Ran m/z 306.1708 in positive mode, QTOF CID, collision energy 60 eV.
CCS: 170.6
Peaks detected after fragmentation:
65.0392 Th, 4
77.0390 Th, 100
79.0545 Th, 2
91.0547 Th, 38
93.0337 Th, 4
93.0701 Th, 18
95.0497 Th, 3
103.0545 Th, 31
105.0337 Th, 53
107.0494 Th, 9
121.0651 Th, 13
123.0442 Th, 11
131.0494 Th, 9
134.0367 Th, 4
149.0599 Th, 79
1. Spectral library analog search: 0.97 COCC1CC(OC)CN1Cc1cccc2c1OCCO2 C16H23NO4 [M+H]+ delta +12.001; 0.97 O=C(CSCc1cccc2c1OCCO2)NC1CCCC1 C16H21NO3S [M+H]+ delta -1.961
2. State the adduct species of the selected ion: [M+H]+
3. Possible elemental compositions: C10H23N7O2S (+0.4 ppm), C10H20F5N5 (-1.2 ppm), C17H23NO4 (+2.7 ppm), C15H20FN5O (-5.5 ppm); 18 CHNOPSFCl formulas within 10 ppm
4. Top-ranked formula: C17H23NO4
5. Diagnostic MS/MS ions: 91.0547 = benzyl/tropylium, 77.0390 = phenyl
6. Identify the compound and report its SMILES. CCOC(=O)C1CCCN(Cc2cccc3c2OCCO3)C1
